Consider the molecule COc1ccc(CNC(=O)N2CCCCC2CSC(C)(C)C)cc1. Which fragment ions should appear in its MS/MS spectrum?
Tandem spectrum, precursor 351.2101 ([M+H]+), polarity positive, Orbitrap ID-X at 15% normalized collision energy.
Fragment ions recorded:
strong (>30%): 121.065
medium (5-30%): 141.102 158.063 188.147 261.160 295.148
weak (<5%): 132.084 351.210
